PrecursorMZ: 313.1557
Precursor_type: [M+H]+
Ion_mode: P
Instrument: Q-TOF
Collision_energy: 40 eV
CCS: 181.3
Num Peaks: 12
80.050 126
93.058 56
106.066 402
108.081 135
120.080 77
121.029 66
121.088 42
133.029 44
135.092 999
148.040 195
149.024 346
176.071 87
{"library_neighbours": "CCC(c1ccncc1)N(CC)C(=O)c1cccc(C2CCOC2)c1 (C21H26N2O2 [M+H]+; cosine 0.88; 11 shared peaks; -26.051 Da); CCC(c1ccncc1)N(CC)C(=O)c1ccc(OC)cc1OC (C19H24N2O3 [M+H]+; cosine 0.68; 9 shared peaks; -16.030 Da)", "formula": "C18H20N2O3", "smiles": "CCC(c1ccncc1)N(CC)C(=O)c1cccc(C(=O)O)c1", "name": "3-{ethyl[1-(pyridin-4-yl)propyl]carbamoyl}benzoic acid"}
